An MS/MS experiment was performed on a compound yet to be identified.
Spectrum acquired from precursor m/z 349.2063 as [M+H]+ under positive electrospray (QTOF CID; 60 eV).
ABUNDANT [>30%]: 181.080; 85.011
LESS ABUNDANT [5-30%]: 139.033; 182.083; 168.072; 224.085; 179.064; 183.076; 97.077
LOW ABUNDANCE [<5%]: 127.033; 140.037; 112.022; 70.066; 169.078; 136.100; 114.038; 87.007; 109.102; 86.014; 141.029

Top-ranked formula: C18H28N4OS. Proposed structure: O=C(NCCc1csc(N2CCCC2)n1)N1CCC2(CCCC2)C1.
